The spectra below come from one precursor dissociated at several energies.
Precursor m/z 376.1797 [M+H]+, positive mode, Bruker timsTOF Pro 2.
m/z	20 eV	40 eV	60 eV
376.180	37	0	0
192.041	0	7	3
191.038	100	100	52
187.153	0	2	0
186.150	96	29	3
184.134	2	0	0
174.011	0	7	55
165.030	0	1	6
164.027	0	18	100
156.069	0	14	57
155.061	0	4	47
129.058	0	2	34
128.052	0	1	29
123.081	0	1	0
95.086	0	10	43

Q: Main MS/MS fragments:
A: 191.038 C10H8ClN2+, 186.150 C10H20NO2+, 174.011 C10H5ClN+, 156.069 C10H8N2+, 155.061 C10H7N2+, 128.052 C9H6N+, 95.086 C7H11+
Q: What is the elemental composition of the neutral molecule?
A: C20H26ClN3O2
Q: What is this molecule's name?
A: (1r,4r)-4-[({[3-(3-chlorophenyl)-1H-pyrazol-4-yl]methyl}(ethyl)amino)methyl]cyclohexane-1-carboxylic acid
Q: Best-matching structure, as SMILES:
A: CCN(Cc1c[nH]nc1-c1cccc(Cl)c1)CC1CCC(C(=O)O)CC1
